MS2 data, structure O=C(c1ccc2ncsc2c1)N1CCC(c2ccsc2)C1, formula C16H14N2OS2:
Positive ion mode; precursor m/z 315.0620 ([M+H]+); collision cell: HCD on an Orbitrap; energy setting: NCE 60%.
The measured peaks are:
over 30%: 162.0002 [C8H4NOS+]
5 to 30%: 134.0053 [C7H4NS+]; 152.0158 [C7H6NOS+]
up to 5%: 97.0101 [C5H5S+]; 103.0537; 137.0414 [C8H9S+]
